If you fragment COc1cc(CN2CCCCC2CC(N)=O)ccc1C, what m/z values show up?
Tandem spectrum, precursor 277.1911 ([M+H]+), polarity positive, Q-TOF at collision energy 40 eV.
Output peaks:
low abundance, ≤ 5 %	77.0387 [C6H5+] 79.0544 [C6H7+] 84.0812 [C5H10N+] 91.0549 [C7H7+]
less abundant, 5–30 %	103.0547 [C8H7+] 105.0704 [C8H9+] 120.0575 [C8H8O+]
abundant, > 30 %	135.0811 [C9H11O+]
CCS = 167.3
